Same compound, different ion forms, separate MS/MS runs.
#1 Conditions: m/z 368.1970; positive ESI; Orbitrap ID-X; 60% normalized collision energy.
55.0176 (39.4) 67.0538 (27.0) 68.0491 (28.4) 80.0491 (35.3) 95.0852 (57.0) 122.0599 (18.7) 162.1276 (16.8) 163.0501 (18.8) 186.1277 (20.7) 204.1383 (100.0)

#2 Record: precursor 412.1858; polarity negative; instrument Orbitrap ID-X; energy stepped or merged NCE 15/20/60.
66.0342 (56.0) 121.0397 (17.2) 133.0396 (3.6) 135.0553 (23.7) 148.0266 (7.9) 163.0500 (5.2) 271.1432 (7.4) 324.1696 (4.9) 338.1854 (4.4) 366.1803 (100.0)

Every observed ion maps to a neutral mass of 367.1897 from 368.1970 as [M+H]+; 367.1876 from 412.1858 as [M+HCOO]-.
Elemental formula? C21H25N3O3. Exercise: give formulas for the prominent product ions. from the [M+H]+ precursor, 204.1383 C13H18NO+; 95.0852 C7H11+; 80.0491 C5H6N+; 68.0491 C4H6N+; 67.0538 C5H7+. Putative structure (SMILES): C1CCC(CC(=O)Nc2ccc3c(c2)OCC(=O)N3)(Cn2cccc2)CC1.
